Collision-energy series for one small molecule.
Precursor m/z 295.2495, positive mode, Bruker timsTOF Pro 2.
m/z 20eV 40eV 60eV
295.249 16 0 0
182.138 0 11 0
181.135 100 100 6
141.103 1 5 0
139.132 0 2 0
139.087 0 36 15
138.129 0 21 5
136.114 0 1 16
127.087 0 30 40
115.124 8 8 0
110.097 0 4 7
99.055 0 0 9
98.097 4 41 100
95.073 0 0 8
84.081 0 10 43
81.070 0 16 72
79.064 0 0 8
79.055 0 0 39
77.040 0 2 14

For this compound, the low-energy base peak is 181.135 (C10H17N2O+) and the high-energy base peak is 98.097 (C6H12N+).
Adduct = [M+H]+
Formula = C16H30N4O
Smiles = NC1CCCCC1NC(=O)NC1CCN(CC2CC2)CC1
